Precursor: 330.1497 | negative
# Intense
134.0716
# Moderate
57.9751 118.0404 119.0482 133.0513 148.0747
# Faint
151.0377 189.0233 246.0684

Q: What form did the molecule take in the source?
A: [M-H]-
Q: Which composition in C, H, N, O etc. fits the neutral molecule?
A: C15H21N7S
Q: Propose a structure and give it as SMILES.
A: CC(C)c1cc(-c2nn3c(CN4CCCCC4)nnc3s2)n[nH]1
Q: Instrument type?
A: Orbitrap ID-X
Q: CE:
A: 60% (normalized)
